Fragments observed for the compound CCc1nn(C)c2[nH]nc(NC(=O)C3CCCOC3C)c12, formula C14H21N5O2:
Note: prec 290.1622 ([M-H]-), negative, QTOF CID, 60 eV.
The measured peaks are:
90.009:3 119.036:75[C5H3N4-] 120.056:3[C6H6N3-] 134.060:100 149.083:20[C7H9N4-]
